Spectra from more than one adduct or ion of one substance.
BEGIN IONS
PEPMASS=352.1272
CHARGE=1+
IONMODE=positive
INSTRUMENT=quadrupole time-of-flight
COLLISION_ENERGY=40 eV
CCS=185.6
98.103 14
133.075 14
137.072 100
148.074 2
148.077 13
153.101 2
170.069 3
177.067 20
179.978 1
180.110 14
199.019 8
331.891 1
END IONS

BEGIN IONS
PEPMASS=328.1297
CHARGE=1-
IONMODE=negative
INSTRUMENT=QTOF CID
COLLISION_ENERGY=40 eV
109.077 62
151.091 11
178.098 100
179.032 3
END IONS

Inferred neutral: 329.1380 from 352.1272 as [M+Na]+; 329.1370 from 328.1297 as [M-H]-
FORMULA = C17H19N3O4
FRAGMENTS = from the [M+Na]+ precursor, 148.077 C9H10NO+, 137.072 C7H9N2O+, 133.075 C6H10N2Na+
SMILES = Cc1nn(C)c(C)c1C(=O)N1CCOc2ccccc2C1C(=O)O
